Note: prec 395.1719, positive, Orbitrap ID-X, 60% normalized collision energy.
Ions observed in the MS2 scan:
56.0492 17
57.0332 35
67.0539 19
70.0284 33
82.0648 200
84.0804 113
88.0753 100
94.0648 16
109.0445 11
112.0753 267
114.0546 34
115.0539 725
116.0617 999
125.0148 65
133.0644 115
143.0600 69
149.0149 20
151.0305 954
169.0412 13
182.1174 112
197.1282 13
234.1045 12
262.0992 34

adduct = [M+H]+
candidate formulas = C21H22N4O4 (+1.3 ppm), C20H27ClN2O4 (-3.3 ppm), C20H26O8 (+4.7 ppm); 59 CHNOPSFCl formulas within 5 ppm
formula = C20H27ClN2O4
fragments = 151.0305 C9H8Cl+; 116.0617 C9H8+; 115.0539 C9H7+
smiles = c1cc(Cl)cc(C(O)(CC)C(=O)N2CCC(C(=O)N3CCOCC3)CC2)c1
